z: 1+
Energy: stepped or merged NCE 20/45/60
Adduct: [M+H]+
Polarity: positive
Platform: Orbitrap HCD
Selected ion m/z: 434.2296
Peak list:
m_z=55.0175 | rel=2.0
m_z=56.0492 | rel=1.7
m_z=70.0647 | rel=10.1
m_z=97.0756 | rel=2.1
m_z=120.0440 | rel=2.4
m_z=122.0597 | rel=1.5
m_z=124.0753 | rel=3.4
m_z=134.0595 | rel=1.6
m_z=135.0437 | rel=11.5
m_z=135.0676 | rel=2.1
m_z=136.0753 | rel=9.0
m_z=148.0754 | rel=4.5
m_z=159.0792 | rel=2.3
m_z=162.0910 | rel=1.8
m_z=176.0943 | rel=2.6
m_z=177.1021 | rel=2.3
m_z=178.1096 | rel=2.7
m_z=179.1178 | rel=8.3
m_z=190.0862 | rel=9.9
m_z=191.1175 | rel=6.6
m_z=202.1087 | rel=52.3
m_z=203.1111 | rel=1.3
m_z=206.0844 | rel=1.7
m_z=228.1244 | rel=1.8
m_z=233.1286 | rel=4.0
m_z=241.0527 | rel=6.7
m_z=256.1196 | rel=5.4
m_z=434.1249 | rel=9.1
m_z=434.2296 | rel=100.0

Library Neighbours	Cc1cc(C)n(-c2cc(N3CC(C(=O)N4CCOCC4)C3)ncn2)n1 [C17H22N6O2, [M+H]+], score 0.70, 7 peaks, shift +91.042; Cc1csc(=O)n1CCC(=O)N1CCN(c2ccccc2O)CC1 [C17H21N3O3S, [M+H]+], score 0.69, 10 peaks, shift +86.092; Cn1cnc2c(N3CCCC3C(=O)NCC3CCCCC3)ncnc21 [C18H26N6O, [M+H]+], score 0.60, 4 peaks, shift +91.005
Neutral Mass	433.2226
Formula	C23H27N7O2
Fragments	202.1087 C10H12N5+; 190.0862 C11H12NO2+; 179.1178 C10H15N2O+; 136.0753 C8H10NO+; 70.0647 C4H8N+
Rdbe	14
Smiles	Cc1cc(C)n(-c2cc(N3CC(C(=O)N4CCN(c5ccc(O)cc5)CC4)C3)ncn2)n1
